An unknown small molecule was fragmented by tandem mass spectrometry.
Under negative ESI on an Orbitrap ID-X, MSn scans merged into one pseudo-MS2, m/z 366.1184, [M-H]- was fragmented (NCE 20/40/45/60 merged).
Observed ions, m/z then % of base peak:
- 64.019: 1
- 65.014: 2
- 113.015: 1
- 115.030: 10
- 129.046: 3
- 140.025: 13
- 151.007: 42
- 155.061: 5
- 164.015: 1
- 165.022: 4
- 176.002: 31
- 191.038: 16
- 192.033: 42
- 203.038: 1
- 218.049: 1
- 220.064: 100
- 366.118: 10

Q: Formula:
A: C18H20ClF2N3O
Q: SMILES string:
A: O=C(C1CCC(F)(F)CC1)N1CCCC1c1nc2ccc(Cl)cc2[nH]1
